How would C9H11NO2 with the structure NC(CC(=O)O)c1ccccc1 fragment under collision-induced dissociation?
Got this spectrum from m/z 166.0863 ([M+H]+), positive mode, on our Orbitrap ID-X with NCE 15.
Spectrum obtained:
TALL (over 30%): 107.049 | MEDIUM (5 to 30%): 131.049 [C9H7O+] / 149.059 [C9H9O2+] | SHORT (up to 5%): 166.086 [C9H12NO2+]
